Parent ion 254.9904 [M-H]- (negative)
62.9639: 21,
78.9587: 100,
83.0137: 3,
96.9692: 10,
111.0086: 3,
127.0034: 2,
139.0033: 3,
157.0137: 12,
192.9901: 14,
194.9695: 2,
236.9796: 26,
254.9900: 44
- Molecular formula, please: C6H9O9P
- Assign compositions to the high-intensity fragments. 236.9796 C6H6O8P-, 78.9587 O3P-, 62.9639 O2P-
- State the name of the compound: L-Ascorbic acid 2-phosphate
- Annotation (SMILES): O=C1OC(C(O)CO)C(O)=C1OP(=O)(O)O
- MS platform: Orbitrap ID-X, MSn scans merged into one pseudo-MS2
- Energy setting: merged NCE 20/30/40/60
